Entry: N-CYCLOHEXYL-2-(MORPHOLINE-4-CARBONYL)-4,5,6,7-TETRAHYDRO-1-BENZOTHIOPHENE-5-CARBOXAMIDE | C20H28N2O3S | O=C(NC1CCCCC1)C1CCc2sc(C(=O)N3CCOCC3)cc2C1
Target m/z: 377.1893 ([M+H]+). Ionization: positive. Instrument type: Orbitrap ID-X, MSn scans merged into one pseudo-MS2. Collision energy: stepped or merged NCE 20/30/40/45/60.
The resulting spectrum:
Abundant | 70.029	137.042	163.021	250.090	290.121	377.189
Less abundant | 42.034	91.054	114.055	135.026	208.043	295.111
